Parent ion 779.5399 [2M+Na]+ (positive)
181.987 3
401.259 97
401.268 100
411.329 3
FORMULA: C19H34N6O2
INSTRUMENT: Bruker timsTOF Pro 2
COLLISION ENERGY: 20 eV
CCS: 282.0
